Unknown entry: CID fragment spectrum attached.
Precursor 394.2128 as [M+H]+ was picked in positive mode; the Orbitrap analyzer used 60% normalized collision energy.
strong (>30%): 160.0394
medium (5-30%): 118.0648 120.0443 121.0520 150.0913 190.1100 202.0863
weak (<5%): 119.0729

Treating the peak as [M+H]+ leaves a neutral of 394.2128 - 1.0073 = 393.2055 Da.
Within 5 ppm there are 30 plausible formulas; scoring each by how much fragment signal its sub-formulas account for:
C23H27N3O3 +0.7 ppm, 100%
C20H28FN3O4 -2.2 ppm, 100%
C18H28ClN7O +2.9 ppm, 100%
C17H28N7O2P +3.3 ppm, 100%
C16H24FN9O2 +4.6 ppm, 100%
Fragment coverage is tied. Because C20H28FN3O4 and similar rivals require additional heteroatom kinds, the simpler C23H27N3O3 is chosen (+0.7 ppm; RDBE 12).
Identify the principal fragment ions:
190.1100 C11H14N2O+, loss of C12H14NO2
160.0394 C9H6NO2+, loss of C14H22N2O
150.0913 C9H12NO+, loss of C14H16N2O2
121.0520 C7H7NO+, loss of C16H21N2O2
120.0443 C7H6NO+, loss of C16H22N2O2
Bond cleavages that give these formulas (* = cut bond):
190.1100 *N1CCN(c2ccccc2OC)CC1
160.0394 *CN1C(=O)c2ccccc2C1=O
121.0520 *N(*)c1ccccc1OC
120.0443 *N(*)c1ccccc1OC
These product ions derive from COc1ccccc1N1CCN(CCCCN2C(=O)c3ccccc3C2=O)CC1, molecular formula C23H27N3O3.
Predicted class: Diazinanes / Piperazines
